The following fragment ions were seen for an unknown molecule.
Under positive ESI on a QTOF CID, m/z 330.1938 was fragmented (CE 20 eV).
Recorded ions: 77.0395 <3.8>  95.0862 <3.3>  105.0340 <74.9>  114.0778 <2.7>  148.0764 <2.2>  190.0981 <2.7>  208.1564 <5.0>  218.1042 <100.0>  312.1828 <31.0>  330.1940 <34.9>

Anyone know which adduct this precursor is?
[M+H]+
Mass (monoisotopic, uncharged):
329.1852
What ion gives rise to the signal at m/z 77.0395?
C6H5+
Molecular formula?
C17H23N5O2
Propose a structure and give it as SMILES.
C(n1nnc(CN(C)C(=O)c2ccccc2)n1)C1(O)CCCCC1
